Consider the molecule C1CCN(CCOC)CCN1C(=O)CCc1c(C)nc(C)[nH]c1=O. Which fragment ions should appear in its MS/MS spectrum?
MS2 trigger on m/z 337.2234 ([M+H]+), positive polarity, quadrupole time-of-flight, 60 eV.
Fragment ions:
strong (>30%): 137.0715 151.0871
medium (5-30%): 96.0453 133.0765
weak (<5%): 92.0507 99.0925 109.0772 110.0606 179.0828
Ion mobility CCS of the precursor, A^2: 177.1
